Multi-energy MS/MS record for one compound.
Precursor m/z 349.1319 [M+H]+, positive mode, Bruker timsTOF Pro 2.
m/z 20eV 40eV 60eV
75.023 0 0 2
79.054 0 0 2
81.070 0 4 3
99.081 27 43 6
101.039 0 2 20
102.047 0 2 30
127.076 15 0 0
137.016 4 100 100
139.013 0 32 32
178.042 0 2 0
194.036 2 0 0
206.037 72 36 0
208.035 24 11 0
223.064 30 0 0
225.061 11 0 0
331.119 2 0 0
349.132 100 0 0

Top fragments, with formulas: 223.064 C11H12ClN2O+, 206.037 C11H9ClNO+, 127.076 C7H11O2+, 99.081 C6H11O+. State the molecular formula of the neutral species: C18H21ClN2O3. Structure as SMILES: Cc1nc(CNC(=O)C2CCCOC2C)oc1-c1ccc(Cl)cc1.
